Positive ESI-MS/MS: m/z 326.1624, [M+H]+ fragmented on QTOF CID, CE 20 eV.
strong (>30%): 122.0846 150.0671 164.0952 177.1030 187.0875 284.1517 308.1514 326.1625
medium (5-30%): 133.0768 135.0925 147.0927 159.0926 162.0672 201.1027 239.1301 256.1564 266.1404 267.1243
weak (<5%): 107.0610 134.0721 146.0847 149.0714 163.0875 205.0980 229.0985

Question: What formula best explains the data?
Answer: C17H19N5O2
Question: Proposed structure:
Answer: CC(=O)Nc1ccc(C)cc1NCc1cc(-c2cnn(C)c2)no1
Question: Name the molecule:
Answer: N-[4-methyl-2-({[3-(1-methyl-1H-pyrazol-4-yl)-1,2-oxazol-5-yl]methyl}amino)phenyl]acetamide
